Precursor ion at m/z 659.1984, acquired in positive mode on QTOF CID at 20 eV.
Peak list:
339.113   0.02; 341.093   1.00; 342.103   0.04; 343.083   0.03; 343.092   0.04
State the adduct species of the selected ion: [2M+Na]+
So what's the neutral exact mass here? 318.1038
Anyone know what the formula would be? C16H18N2O3S
Which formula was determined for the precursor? C32H36N4NaO6S2+
MS2 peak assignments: 341.093 C16H18N2NaO3S+
